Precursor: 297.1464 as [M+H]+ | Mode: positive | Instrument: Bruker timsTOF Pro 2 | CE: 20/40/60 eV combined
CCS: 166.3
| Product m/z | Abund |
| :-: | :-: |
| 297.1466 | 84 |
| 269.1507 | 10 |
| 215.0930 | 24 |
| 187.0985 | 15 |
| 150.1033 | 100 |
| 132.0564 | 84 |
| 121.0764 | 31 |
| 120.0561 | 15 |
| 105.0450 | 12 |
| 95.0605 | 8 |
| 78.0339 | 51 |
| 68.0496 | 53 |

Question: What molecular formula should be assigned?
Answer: C15H16N6O
Question: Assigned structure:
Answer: Cc1cnn(C2CN(Cc3nc(-c4cccnc4)no3)C2)c1
